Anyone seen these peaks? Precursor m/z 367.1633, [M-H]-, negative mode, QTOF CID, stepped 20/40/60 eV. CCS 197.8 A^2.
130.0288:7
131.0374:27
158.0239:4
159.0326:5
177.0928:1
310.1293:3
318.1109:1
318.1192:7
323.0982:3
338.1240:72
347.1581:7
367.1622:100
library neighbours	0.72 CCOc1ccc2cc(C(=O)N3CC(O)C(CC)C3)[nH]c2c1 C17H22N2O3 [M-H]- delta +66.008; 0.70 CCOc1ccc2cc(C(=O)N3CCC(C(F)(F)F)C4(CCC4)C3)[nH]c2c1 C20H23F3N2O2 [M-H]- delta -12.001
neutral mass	368.1712
candidate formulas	C14H24ClF3N6 (+0.7 ppm), C19H23F3N2O2 (-1.6 ppm), C25H21FN2 (+4.6 ppm); 67 CHNOPSFCl formulas within 10 ppm
formula	C19H23F3N2O2
fragments	347.1581 C19H21F2N2O2-; 338.1240 C17H17F3N2O2-; 318.1192 C17H16F2N2O2-; 131.0374 C8H5NO-; 130.0288 C8H4NO-
groups	amide; benzene ring; indole; piperidine; trifluoromethyl
smiles	O(CC)c1ccc2cc(C(=O)N3CCC(C(F)(F)F)C(C)(C)C3)[nH]c2c1
name	2-[3,3-dimethyl-4-(trifluoromethyl)piperidine-1-carbonyl]-6-ethoxy-1H-indole
